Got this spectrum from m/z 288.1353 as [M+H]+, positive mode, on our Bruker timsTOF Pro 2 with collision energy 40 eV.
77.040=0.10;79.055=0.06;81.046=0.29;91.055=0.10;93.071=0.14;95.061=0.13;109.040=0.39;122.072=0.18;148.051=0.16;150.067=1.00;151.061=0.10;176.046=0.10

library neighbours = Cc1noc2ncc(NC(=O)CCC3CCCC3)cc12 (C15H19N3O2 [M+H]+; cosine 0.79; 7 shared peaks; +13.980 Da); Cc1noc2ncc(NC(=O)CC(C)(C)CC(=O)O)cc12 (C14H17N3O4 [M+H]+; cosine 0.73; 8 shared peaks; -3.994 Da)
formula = C15H17N3O3
precursor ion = C15H18N3O3+
fragments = 150.067 C7H8N3O+, 148.051 C7H6N3O+, 122.072 C6H8N3+
smiles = Cc1noc2ncc(NC(=O)CC3CC4CCC3O4)cc12
